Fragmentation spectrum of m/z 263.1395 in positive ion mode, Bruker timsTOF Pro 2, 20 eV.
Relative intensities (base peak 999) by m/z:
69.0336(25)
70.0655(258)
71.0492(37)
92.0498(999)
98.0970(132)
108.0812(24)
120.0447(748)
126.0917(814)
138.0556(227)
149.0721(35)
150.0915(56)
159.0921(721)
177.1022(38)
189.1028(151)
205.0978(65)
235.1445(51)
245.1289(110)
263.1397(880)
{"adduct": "[M+H]+", "formula": "C14H18N2O3", "smiles": "c1(C(=O)N(CC(C)C(=O)O)C2CC2)cccc(C)n1"}
